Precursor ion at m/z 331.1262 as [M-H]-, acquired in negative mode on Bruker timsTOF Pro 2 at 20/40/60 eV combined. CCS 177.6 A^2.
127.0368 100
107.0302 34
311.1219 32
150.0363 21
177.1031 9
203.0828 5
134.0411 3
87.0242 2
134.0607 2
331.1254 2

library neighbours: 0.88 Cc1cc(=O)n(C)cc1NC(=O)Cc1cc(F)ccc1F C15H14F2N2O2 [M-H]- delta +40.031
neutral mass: 332.1336
formula: C18H18F2N2O2
neutral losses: FH (hydrogen fluoride) to 311.1219
rdbe: 10
smiles: Cc1cccc(C(=O)NCCNC(=O)Cc2cc(F)ccc2F)c1
